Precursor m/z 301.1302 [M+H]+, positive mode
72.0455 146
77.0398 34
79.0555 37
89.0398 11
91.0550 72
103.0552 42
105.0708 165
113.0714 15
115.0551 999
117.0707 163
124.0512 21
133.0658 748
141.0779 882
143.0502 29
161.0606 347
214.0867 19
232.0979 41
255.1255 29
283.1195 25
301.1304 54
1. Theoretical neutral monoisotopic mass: 300.1222
2. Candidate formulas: C9H22Cl2N6O (-1.0 ppm), C15H16N4O3 (+2.3 ppm), C10H22F2N4S2 (-8.2 ppm); 37 CHNOPSFCl formulas within 10 ppm
3. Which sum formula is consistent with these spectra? C15H16N4O3
4. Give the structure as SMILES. O=C(CCn1ccnn1)NC1CC(C(=O)O)c2ccccc21
5. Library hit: 3-[3-(1H-1,2,3-triazol-1-yl)propanamido]-2,3-dihydro-1H-indene-1-carboxylic acid
6. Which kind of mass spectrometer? Bruker timsTOF Pro 2
7. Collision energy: stepped 20/40/60 eV
8. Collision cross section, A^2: 168.1
